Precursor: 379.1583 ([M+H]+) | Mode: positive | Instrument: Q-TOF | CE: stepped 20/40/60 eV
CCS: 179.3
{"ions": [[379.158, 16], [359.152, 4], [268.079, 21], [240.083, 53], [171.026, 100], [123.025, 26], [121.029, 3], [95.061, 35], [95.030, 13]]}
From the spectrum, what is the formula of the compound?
C18H20F2N4O3
Please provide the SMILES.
Cn1nccc1CNC(=O)C1CCCN1C(=O)c1ccccc1OC(F)F
